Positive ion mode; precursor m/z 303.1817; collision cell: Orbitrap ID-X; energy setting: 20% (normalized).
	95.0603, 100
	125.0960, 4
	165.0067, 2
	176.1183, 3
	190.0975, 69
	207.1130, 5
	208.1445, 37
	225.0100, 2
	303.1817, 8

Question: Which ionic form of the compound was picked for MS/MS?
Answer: [M+H]+
Question: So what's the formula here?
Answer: C16H22N4O2
Question: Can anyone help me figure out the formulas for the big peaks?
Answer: 208.1445 C11H18N3O+; 207.1130 C11H15N2O2+; 190.0975 C10H12N3O+; 176.1183 C10H14N3+; 95.0603 C5H7N2+
Question: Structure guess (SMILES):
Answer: COC1CC(COc2cccnc2)N(Cc2ccnn2C)C1
